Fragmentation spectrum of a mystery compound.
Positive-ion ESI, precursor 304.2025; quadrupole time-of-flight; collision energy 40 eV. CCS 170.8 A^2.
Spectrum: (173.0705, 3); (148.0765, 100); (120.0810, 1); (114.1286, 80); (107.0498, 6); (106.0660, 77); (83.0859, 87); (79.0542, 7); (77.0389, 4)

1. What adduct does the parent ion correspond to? [M+H]+
2. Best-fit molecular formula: C17H25N3O2
3. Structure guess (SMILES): CC(=O)Nc1cccc(CNC(=O)N(C)CC2CCCC2)c1
